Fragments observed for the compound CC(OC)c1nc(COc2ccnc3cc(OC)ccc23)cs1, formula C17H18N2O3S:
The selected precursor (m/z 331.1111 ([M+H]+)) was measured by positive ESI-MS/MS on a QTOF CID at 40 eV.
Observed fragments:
299.085 196 C16H15N2O2S+
267.059 139 C15H11N2OS+
251.082 598
245.051 220
240.102 295
230.027 490
226.087 219
212.071 149
188.072 137 C11H10NO2+
156.048 999 C7H10NOS+
124.022 473 C6H6NS+
98.006 181 C4H4NS+
